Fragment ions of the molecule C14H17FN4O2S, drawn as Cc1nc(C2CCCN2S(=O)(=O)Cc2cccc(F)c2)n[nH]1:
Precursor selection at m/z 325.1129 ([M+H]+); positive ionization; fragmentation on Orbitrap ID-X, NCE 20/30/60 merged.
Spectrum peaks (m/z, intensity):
109.0445	100
199.0648	30
178.1027	22
325.1126	15
151.0977	13
192.0931	11
123.0788	8
261.1509	7
